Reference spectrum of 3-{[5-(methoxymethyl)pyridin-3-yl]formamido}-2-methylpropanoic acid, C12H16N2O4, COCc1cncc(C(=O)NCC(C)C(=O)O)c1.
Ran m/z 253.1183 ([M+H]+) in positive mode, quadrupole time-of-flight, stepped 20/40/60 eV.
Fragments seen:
92.050 | 7 [C6H6N+]
93.058 | 8 [C6H7N+]
108.045 | 6 [C6H6NO+]
119.061 | 2 [C7H7N2+]
120.045 | 4 [C7H6NO+]
122.061 | 8 [C7H8NO+]
123.069 | 19 [C7H9NO+]
147.056 | 3 [C8H7N2O+]
148.064 | 7 [C8H8N2O+]
149.072 | 11 [C8H9N2O+]
150.056 | 6 [C8H8NO2+]
179.082 | 36 [C9H11N2O2+]
223.109 | 2 [C11H15N2O3+]
253.119 | 100 [C12H17N2O4+]
